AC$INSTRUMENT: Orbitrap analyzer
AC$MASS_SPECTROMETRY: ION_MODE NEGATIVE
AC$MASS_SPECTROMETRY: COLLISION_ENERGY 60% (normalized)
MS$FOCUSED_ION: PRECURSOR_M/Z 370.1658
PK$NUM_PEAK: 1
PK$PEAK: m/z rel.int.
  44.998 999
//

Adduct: [M+HCOO]-
Neutral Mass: 325.1678
Formula: C20H23NO3
Smiles: CCc1ccc(CCNC(=O)c2ccc(C3(O)COC3)cc2)cc1
